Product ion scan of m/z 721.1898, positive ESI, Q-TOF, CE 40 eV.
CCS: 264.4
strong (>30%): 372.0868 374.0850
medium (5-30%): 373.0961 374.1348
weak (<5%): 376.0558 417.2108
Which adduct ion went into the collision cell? [2M+Na]+. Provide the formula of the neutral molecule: C17H17ClFN3O2.
